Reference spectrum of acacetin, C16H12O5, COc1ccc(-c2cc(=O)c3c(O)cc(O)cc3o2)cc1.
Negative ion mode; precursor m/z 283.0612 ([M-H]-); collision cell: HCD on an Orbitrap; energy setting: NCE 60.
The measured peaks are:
mass/charge      Height  Annotation
     63.024          37       C5H3-
     65.003          13
     83.013          21
    107.013          40
    117.034           9      C8H5O-
    151.003          30     C7H3O4-
    171.045          10
    211.039          35
    239.034          38    C14H7O4-
    240.042          30    C14H8O4-
    267.029          16    C15H7O5-
    268.037         100    C15H8O5-
